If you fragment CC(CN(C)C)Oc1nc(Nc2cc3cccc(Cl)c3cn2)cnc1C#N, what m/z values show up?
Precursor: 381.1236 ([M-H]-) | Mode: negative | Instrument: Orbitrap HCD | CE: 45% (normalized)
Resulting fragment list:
>30% at m/z 296.0334 [C14H7ClN5O-], 294.0179 [C14H5ClN5O-], 202.0174.
5-30% at m/z 92.0254 [C4H2N3-], 65.0143.
<5% at m/z 54.0347.
